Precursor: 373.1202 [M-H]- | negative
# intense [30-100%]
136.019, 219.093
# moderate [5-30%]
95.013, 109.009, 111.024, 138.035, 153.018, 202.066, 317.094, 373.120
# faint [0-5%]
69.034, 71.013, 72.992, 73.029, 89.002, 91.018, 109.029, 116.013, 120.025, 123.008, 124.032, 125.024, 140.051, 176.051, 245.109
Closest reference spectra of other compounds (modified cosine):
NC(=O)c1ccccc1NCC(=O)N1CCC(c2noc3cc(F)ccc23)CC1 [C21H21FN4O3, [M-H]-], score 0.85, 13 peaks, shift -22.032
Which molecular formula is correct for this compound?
C19H19FN2O5
Formula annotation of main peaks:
317.094 C16H14FN2O4-, 153.018 C7H5O4-, 95.013 C5H3O2-
Predicted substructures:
alcohol, tertiary amine, benzene ring, piperidine, aryl fluoride
In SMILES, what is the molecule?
O=c1cc(CO)oc(CN2CCC(c3noc4cc(F)ccc34)CC2)c1O
Instrument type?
Orbitrap ID-X
Which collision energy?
merged NCE 20/30/60
